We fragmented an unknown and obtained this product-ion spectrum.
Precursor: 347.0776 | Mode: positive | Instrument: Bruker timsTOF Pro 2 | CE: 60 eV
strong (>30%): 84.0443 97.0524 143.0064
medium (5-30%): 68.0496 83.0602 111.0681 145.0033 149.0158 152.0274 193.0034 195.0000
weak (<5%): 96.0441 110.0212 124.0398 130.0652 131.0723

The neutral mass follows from [M+H]+ as 347.0776 - 1.0073 = 346.0703 Da.
Of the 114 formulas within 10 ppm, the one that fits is C15H14ClF3N2O2 (+2.1 ppm, RDBE 8).
So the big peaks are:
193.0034 C8H5ClF3+, loss of C7H10N2O2
110.0212 C3H3F3N+, loss of C12H12ClNO2
97.0524 C5H7NO+, loss of C10H8ClF3NO
84.0443 C4H6NO+, loss of C11H9ClF3NO
68.0496 C4H6N+, loss of C11H9ClF3NO2
Which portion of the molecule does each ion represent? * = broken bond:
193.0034 *C(c1ccc(Cl)cc1)C(F)(F)F
110.0212 *C(N(*)C)C(F)(F)F
97.0524 *c1oc(C)nc1C
Output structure Cc1nc(C)c(C(=O)N(C)C(c2ccc(Cl)cc2)C(F)(F)F)o1, formula C15H14ClF3N2O2.
